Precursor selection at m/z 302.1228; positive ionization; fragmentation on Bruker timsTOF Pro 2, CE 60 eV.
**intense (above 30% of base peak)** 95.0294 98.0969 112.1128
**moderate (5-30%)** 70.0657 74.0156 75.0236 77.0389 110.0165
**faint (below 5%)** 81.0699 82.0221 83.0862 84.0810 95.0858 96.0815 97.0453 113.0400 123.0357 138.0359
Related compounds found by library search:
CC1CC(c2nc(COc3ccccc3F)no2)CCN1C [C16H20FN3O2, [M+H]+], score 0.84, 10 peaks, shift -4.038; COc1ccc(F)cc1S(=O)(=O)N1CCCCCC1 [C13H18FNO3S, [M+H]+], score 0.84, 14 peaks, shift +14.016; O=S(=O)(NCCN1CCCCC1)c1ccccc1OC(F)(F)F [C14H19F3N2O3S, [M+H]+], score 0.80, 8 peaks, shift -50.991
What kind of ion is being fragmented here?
[M+H]+
Which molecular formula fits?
C14H20FNO3S
Give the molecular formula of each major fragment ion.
112.1128 C7H14N+, 110.0165 C6H3FO+, 98.0969 C6H12N+, 95.0294 C6H4F+, 84.0810 C5H10N+, 77.0389 C6H5+, 74.0156 C6H2+, 70.0657 C4H8N+
Substructures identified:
methoxy, sulfonamide, benzene ring, piperidine, aryl fluoride
Can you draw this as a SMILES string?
O(C)c1ccc(F)cc1S(=O)(=O)N1CC(C)CC(C)C1
Name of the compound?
1-(5-fluoro-2-methoxybenzenesulfonyl)-3,5-dimethylpiperidine
